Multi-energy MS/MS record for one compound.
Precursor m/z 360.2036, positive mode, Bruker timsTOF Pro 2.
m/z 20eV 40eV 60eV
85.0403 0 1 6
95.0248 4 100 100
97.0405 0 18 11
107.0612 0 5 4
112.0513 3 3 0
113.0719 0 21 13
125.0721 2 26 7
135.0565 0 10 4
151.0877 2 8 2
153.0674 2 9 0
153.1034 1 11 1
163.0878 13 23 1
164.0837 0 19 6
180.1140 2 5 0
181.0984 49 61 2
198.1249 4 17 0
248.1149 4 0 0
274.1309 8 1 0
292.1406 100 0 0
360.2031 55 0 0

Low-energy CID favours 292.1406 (C13H18N5O3+), whereas high-energy CID favours 95.0248 (C4H3N2O+).
{"adduct": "[M+H]+", "fragments": "292.1406 C13H18N5O3+, 198.1249 C9H16N3O2+, 181.0984 C9H13N2O2+, 164.0837 C8H10N3O+, 163.0878 C9H11N2O+, 153.1034 C8H13N2O+, 125.0721 C6H9N2O+, 113.0719 C5H9N2O+", "formula": "C18H25N5O3", "smiles": "CCn1cc(OC2COCC2NC(=O)c2ccnn2CC2CCC2)cn1"}
